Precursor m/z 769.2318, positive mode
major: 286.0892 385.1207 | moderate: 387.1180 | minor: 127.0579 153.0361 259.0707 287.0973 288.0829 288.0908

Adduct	[2M+H]+
Neutral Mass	384.1119
Formula	C18H19F3N2O2S
Fragments	127.0579 C7H11S+
Groups	amide; benzene ring; thiophene; trifluoromethyl
Smiles	CCc1sc(C(=O)Nc2cc(C(=O)NCC(F)(F)F)ccc2C)cc1C
Instrument	Bruker timsTOF Pro 2
Collision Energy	40 eV
Ccs	269.5
